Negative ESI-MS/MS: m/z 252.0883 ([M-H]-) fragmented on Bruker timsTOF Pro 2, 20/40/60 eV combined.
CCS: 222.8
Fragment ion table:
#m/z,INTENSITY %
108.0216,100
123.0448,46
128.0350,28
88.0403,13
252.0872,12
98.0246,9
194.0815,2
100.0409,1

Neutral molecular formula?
C12H15NO5
Q: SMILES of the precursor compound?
COc1ccccc1OCC(=O)NC(C)C(=O)O
Identified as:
2-[2-(2-methoxyphenoxy)acetamido]propanoic acid
